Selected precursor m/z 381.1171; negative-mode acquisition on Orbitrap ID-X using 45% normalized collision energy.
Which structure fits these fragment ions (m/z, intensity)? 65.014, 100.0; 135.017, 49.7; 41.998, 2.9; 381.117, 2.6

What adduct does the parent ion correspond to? [M-H]-. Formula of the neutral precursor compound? C17H17F3N4O3. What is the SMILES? Cc1c(NC(=O)c2cc(C(F)(F)F)[nH]n2)cccc1C(=O)N1CCOCC1.
